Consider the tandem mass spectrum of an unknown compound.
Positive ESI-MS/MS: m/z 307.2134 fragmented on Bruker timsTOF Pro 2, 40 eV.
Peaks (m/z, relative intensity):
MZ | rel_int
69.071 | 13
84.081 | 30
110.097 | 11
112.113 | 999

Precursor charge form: [M+H]+
Based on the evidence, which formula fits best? C16H26N4O2
Structure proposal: O=C(c1cnn(CCN2CCCCC2)c1)N1CCCC(O)C1
